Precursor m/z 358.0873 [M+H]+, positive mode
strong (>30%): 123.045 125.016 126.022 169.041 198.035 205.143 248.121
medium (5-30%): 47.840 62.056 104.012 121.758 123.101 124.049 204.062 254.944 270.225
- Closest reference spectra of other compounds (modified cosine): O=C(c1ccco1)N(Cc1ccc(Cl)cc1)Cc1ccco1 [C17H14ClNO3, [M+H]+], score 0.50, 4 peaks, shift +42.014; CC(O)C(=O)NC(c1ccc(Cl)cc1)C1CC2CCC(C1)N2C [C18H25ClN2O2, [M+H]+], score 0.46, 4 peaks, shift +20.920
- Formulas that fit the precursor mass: C16H20ClNO4S (-0.4 ppm), C9H17ClFN7O3S (+3.9 ppm), C10H18ClFN5O4P (+8.8 ppm), C18H16NO5P (+9.6 ppm), C19H16FNO3S (-9.7 ppm); 113 CHNOPSFCl formulas within 10 ppm
- Which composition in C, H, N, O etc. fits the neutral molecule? C16H20ClNO4S
- Candidate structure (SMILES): O=C(O)C1CC2CCCCC2N1S(=O)(=O)Cc1ccccc1Cl
- MS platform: Bruker timsTOF Pro 2
- Collision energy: 40 eV
- Collision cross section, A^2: 180.5
